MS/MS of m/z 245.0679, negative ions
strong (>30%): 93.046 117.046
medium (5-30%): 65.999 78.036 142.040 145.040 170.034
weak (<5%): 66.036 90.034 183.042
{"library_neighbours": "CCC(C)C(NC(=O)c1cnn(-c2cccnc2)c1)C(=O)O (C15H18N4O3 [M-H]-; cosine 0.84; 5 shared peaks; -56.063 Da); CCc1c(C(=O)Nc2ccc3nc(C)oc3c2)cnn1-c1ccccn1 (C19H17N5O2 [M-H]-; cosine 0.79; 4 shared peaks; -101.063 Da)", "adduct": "[M-H]-", "formula": "C11H10N4O3", "precursor_ion": "C11H9N4O3-", "fragments": "142.040 C8H4N3-; 78.036 C5H4N-; 65.999 C3NO-", "rdbe": "9", "smiles": "n1cccc(-n2cc(C(=O)NCC(=O)O)cn2)c1", "instrument": "Bruker timsTOF Pro 2", "collision_energy": "60 eV", "ccs": "161.8"}
